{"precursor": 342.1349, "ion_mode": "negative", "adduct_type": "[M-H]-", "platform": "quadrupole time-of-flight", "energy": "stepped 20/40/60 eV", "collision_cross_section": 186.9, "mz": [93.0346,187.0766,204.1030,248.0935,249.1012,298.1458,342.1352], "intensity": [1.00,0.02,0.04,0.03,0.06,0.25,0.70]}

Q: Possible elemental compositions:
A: C19H21NO5 (+0.6 ppm), C14H24F3NO3S (-2.1 ppm), C14H21F4NO4 (+4.4 ppm), C20H22FNOS (+4.6 ppm), C16H25NO5S (-9.2 ppm); 55 CHNOPSFCl formulas within 10 ppm
Q: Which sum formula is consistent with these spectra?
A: C19H21NO5
Q: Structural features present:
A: carboxylic acid, amide, benzene ring, pyrrolidine, furan
Q: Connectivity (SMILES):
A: C1(C)(C(=O)O)CCN(C(=O)c2cc(COc3ccccc3)c(C)o2)C1
Q: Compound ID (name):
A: 3-methyl-1-[5-methyl-4-(phenoxymethyl)furan-2-carbonyl]pyrrolidine-3-carboxylic acid
